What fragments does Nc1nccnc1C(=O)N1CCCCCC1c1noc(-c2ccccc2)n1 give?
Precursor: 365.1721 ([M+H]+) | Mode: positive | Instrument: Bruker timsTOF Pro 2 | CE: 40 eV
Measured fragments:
strong (>30%): 98.0967
medium (5-30%): 94.0402 105.0337 122.0351 219.1245
weak (<5%): 77.0388
CCS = 185.5
